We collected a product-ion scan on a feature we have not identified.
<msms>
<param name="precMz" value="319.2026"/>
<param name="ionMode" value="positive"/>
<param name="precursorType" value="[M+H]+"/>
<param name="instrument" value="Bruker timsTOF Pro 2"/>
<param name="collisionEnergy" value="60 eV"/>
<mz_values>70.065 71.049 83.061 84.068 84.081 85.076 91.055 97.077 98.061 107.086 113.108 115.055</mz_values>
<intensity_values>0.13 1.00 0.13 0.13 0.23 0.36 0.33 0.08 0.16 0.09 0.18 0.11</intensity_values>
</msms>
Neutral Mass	318.1943
Formula	C18H26N2O3
Groups	amide; tertiary amine; benzene ring; piperazine
Smiles	Cc1ccc(OCCN2CCN(C(=O)C3CCCO3)CC2)cc1
